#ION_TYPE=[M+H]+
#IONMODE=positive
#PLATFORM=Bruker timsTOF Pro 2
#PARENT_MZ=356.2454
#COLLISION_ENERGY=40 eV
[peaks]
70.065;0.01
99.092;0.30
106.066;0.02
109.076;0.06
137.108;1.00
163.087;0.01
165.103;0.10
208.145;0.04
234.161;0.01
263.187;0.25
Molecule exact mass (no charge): 355.2372
Formula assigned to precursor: C20H30N5O+
Which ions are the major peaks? 263.187 C14H23N4O+; 137.108 C8H13N2+; 99.092 C5H11N2+
Fragment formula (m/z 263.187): C14H23N4O+
Assign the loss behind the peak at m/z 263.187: C6H7N
Proposed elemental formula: C20H29N5O
What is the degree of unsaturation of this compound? 9
Functional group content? amide, tertiary amine, pyridine, piperazine, pyrazole
Assigned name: 2-(1-ethyl-3,5-dimethyl-1H-pyrazol-4-yl)-1-{4-[2-(pyridin-4-yl)ethyl]piperazin-1-yl}ethan-1-one
Suggested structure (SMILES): N1(CCc2ccncc2)CCN(C(=O)Cc2c(C)nn(CC)c2C)CC1
